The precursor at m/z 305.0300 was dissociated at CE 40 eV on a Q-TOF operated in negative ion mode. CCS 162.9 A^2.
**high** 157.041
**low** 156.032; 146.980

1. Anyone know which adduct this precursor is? [M-H]-
2. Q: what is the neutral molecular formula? C15H9ClF2N2O
3. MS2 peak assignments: 157.041 C9H5N2O-
4. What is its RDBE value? 11
5. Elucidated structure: N#CCc1ccccc1NC(=O)c1cc(F)c(F)cc1Cl
